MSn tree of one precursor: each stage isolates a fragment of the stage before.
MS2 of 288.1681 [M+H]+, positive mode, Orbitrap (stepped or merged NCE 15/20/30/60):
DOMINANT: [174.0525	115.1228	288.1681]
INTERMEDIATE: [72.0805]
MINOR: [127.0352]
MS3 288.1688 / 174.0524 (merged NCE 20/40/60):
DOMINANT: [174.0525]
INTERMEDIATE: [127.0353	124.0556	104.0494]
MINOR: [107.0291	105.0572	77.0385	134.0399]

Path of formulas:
C14H21F3N3+, minus C6H14N2 gives C8H7F3N+
FORMULA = C14H20F3N3
SMILES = CCN1CCN(Cc2ccc(N)cc2C(F)(F)F)CC1
